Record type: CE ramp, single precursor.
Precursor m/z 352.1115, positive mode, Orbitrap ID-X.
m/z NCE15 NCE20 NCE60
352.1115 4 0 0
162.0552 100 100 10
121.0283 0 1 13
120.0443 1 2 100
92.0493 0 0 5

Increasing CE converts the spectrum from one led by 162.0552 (C9H8NO2+) to one led by 120.0443 (C7H6NO+).
ADDUCT	[M+H]+
FRAGMENTS	162.0552 C9H8NO2+; 120.0443 C7H6NO+
FORMULA	C19H17N3O2S
SMILES	CC(=O)Nc1ccc(C(=O)Nc2cc(-c3cccs3)ccc2N)cc1
